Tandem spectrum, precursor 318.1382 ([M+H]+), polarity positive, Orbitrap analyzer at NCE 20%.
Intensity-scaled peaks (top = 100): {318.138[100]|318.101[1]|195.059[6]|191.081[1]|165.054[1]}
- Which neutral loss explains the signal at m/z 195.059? C6H9N3
- Which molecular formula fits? C15H19N5OS
- How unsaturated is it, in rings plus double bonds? 9
- Does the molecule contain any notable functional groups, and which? amide; piperazine; thiophene
- Which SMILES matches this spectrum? CN(C)c1cc(N2CCN(C(=O)c3cccs3)CC2)cnn1
